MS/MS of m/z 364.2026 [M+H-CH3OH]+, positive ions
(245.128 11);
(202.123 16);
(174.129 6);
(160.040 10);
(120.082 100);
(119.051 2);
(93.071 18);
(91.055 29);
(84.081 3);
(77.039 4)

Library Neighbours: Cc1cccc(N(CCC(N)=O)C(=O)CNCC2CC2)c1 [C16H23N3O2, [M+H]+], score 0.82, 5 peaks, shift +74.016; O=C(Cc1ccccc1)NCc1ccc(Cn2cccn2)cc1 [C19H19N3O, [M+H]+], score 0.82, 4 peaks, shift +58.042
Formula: C23H29N3O3
Diagnostic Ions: 91.055 = benzyl/tropylium; 84.081 = tetrahydropyridinium (piperidine type); 77.039 = phenyl
Groups: amide; methoxy; urea; benzene ring; piperidine
Smiles: COCc1ccccc1CNC(=O)NCc1ccc(C(=O)N2CCCCC2)cc1
Instrument: Bruker timsTOF Pro 2
Collision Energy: 40 eV
Ccs: 189.2
